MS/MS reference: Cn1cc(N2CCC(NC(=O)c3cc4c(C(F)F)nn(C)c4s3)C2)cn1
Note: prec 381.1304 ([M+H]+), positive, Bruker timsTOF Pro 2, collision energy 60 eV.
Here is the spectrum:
DOMINANT, 30-100%: 215.009
INTERMEDIATE, 5-30%: 108.056,110.007,145.987,187.015
MINOR, 0-5%: 102.016,143.043,148.086,150.101
CCS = 195.4
